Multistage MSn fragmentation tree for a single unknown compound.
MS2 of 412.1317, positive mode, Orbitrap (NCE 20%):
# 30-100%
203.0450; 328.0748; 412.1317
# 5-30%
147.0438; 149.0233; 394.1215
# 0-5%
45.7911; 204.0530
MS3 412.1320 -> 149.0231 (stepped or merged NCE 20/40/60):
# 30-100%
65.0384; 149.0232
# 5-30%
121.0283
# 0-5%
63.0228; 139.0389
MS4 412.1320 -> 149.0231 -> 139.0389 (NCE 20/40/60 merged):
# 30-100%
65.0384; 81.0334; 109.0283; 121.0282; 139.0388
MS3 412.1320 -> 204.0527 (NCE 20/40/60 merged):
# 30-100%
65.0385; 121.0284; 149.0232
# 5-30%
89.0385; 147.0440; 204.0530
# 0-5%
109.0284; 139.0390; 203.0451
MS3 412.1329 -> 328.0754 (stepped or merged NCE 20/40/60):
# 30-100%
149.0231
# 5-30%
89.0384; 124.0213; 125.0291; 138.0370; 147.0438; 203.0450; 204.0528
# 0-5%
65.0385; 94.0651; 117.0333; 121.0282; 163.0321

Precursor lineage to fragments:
C21H22N3O4S+ -(C11H14NOS)-> C10H8N2O3+
C21H22N3O4S+ -(C5H8O)-> C16H14N3O3S+
PRECURSOR_TYPE: [M+H]+. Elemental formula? C21H21N3O4S. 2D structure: CCCCC(=O)Nc1ccc(SCc2nnc(-c3ccc4c(c3)OCO4)o2)cc1. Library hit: N-[4-({[5-(2H-1,3-BENZODIOXOL-5-YL)-1,3,4-OXADIAZOL-2-YL]METHYL}SULFANYL)PHENYL]PENTANAMIDE.
